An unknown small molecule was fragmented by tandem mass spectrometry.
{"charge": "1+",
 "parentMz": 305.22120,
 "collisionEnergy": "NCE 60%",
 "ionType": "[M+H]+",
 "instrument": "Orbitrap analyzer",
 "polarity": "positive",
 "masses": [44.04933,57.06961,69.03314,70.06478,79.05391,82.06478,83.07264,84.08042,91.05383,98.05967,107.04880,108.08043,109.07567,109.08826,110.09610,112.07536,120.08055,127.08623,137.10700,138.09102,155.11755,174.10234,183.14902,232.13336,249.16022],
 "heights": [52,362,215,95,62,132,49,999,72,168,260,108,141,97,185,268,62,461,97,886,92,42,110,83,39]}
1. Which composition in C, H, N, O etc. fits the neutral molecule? C18H28N2O2
2. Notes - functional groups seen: amide, tertiary amine, benzene ring, pyrrolidine
3. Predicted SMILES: CC(C)(C)NC(=O)C1CCN(CCCOc2ccccc2)C1
4. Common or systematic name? N-tert-butyl-1-(3-phenoxypropyl)pyrrolidine-3-carboxamide
